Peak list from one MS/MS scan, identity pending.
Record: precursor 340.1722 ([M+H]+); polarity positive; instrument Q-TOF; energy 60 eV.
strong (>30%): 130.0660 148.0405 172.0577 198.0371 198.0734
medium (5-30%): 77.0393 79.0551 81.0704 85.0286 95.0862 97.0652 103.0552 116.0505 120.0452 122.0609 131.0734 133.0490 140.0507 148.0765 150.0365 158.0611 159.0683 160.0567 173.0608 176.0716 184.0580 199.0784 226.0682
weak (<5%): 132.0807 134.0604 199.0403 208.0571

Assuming [M+H]+, what neutral mass results? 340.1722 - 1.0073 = 339.1649 Da.
Taking C18H23F2NO3 from the 35 candidates at 10 ppm (+1.0 ppm error, RDBE 7).
Can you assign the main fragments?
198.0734 C10H10F2NO+, loss of C8H14O2
198.0371 C9H6F2NO2+, loss of C9H18O
184.0580 C9H8F2NO+, loss of C9H16O2
172.0577 C8H8F2NO+, loss of C10H16O2
131.0734 C9H9N+, loss of C9H15F2O3
97.0652 C6H9O+, loss of C12H15F2NO2
95.0862 C7H11+, loss of C11H13F2NO3
85.0286 C4H5O2+, loss of C14H19F2NO
81.0704 C6H9+, loss of C12H15F2NO3
Verdict: 1-[6-(difluoromethoxy)-1,2,3,4-tetrahydroquinolin-1-yl]-3-(oxan-2-yl)propan-1-one, formula C18H23F2NO3, SMILES c1cc2c(cc1OC(F)F)CCCN2C(=O)CCC1CCCCO1.
